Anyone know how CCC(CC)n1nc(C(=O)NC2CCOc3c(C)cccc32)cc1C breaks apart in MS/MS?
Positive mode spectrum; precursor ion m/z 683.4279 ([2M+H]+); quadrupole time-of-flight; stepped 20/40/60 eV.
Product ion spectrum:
196.145 100
147.081 88
342.219 79
179.119 66
109.040 6
119.086 5
Collision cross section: 275.1
